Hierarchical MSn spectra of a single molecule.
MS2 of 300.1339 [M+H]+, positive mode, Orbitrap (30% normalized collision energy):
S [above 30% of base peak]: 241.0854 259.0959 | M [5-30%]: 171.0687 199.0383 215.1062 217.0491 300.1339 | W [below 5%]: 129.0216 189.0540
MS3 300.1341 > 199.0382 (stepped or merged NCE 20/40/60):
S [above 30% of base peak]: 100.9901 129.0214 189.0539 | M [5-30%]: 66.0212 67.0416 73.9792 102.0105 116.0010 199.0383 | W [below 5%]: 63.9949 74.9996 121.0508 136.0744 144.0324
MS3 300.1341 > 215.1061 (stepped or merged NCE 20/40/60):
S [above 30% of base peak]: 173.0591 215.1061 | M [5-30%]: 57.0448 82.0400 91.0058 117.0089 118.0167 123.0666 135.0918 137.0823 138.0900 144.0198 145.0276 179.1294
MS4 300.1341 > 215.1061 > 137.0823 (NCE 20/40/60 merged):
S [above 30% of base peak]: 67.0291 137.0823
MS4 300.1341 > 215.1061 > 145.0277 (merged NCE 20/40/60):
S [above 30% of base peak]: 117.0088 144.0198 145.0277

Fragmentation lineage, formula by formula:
C11H19ClN7O+ -(C4H11N3)-> C7H8ClN4O+
C11H19ClN7O+ -(C2H3N3O)-> C9H16ClN4+ -(C3H7Cl)-> C6H9N4+
Question: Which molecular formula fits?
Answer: C11H18ClN7O
Question: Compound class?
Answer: Pyrazines
Question: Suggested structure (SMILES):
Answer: C(=O)(N=C(N)N)c1nc(Cl)c(N(CC)C(C)C)nc1N
Question: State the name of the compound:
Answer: EIPA
